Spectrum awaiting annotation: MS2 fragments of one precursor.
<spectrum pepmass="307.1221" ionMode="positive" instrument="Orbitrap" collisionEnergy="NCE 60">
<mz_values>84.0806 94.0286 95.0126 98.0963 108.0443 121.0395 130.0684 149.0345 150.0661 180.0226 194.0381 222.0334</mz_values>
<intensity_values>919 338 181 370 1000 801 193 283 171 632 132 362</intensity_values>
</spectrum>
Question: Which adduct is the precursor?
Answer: [M+H]+
Question: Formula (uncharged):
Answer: C14H18N4O2S
Question: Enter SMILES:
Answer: Cn1c(SCC(=O)N2CCCCC2)nnc1-c1ccco1
